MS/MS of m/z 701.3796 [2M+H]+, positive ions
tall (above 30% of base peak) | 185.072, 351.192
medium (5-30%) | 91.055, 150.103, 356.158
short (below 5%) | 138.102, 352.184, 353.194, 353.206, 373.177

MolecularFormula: C19H22N6O. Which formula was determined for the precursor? C38H45N12O2+. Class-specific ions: 91.055 = benzyl/tropylium. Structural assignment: O=C(NCc1nnc2n1CCCCC2)c1cnn(Cc2ccccc2)c1. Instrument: Bruker timsTOF Pro 2. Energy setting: 60 eV. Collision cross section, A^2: 253.9.
